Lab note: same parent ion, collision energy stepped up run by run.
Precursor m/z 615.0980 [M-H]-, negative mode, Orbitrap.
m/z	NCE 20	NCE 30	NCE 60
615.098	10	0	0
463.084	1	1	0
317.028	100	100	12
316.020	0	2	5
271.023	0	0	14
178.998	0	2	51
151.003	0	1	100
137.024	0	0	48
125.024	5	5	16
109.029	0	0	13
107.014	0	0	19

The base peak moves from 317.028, C15H9O8-, at the lowest energy to 151.003, C7H3O4-, at the highest.
{"formula": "C28H24O16", "class": "Phenylpropanoids and polyketides > Flavonoids > Flavonoid glycosides", "name": "Gallomyricitrin", "smiles": "CC1OC(Oc2c(-c3cc(O)c(O)c(O)c3)oc3cc(O)cc(O)c3c2=O)C(OC(=O)c2cc(O)c(O)c(O)c2)C(O)C1O"}
